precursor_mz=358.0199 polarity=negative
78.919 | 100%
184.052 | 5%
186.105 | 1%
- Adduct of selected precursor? [M-H]-
- Based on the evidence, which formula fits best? C16H14BrN3O2
- Which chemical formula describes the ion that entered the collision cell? C16H13BrN3O2-
- Label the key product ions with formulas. 184.052 C10H6N3O-; 78.919 Br-
- Functional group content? amide; benzene ring; furan; imidazole; aryl bromide
- What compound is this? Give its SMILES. Brc1ccc(C(=O)Nc2cccc(-c3nccn3CC)c2)o1
- So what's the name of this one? 5-bromo-N-[3-(1-ethyl-1H-imidazol-2-yl)phenyl]furan-2-carboxamide
- Instrument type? Bruker timsTOF Pro 2
- Energy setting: 40 eV
- Collision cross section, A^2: 179.0
